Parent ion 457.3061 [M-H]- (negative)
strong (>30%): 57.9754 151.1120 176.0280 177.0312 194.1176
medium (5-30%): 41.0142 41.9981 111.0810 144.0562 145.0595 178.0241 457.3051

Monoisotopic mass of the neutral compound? 458.3145
Which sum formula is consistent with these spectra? C27H42N2O4
Formula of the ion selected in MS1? C27H41N2O4-
Write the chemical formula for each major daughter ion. 194.1176 C11H16NO2-; 151.1120 C10H15O-; 111.0810 C7H11O-; 41.9981 CNO-
Which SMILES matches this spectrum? CC12CCC(C(=O)NCCCCCNC(=O)C34CCC(C)(C(=O)C3)C4(C)C)(CC1=O)C2(C)C
Which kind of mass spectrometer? Orbitrap ID-X, MSn scans merged into one pseudo-MS2
CE: NCE 20/40/60 merged
